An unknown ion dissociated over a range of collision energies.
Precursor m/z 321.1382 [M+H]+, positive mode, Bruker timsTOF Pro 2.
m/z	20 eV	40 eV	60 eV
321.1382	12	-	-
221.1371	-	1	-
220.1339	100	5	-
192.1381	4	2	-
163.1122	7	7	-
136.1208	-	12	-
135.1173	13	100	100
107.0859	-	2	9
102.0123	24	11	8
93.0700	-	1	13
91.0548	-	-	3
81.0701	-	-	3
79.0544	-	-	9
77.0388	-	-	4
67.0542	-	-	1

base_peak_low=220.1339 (C13H18NO2+); base_peak_high=135.1173 (C10H15+)
Q: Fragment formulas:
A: 220.1339 C13H18NO2+, 135.1173 C10H15+, 102.0123 C2H4N3S+, 93.0700 C7H9+
Q: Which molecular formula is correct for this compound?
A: C15H20N4O2S
Q: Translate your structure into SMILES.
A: O=C(CNC(=O)C12CC3CC(CC(C3)C1)C2)Nc1nncs1
